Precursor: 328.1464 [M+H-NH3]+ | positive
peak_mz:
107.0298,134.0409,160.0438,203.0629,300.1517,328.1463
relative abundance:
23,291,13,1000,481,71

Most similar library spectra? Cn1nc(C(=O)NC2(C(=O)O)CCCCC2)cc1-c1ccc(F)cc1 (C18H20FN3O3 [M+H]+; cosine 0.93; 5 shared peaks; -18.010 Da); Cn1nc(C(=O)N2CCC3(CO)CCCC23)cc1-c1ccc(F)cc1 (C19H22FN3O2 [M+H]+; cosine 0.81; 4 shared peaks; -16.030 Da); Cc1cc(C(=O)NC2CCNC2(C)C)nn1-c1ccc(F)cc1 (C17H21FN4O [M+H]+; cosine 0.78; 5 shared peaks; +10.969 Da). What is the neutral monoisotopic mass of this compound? 344.1649. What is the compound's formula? C18H21FN4O2. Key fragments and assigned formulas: 300.1517 C17H19FN3O+, 203.0629 C11H8FN2O+. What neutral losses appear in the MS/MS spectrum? CO (carbon monoxide) to 300.1517. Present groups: amide, benzene ring, pyrazole, aryl fluoride. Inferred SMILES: N(C)(C(=O)c1cc(-c2ccc(F)cc2)n(C)n1)C1(C(N)=O)CCCC1. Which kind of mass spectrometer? Bruker timsTOF Pro 2. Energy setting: stepped 20/40/60 eV. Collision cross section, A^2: 177.6.
